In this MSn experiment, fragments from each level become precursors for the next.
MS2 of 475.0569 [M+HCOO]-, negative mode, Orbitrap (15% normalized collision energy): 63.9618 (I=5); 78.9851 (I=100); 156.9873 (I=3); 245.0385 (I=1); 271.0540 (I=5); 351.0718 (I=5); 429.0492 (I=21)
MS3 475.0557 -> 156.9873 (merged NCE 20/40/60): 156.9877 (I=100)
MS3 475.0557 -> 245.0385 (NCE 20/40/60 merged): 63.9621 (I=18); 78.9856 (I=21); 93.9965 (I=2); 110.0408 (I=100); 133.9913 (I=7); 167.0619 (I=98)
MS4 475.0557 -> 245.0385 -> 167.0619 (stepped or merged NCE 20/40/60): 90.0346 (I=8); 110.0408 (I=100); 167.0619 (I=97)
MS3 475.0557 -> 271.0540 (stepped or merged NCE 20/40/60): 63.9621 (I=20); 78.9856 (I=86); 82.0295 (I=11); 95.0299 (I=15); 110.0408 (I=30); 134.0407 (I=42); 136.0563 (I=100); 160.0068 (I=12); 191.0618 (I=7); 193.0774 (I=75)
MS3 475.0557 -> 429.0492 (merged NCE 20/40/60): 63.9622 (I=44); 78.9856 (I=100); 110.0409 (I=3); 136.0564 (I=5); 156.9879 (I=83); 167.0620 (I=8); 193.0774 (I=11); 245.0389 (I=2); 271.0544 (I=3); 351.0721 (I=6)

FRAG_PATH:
C19H21ClFN2O5S2- -(CH2O2)-> C18H19ClFN2O3S2-
Which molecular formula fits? C18H20ClFN2O3S2
What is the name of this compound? N-{2-[(3-chlorobenzyl)sulfanyl]ethyl}-2-[4-fluoro(methylsulfonyl)anilino]acetamide
Candidate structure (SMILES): CS(=O)(=O)N(CC(=O)NCCSCc1cccc(Cl)c1)c1ccc(F)cc1
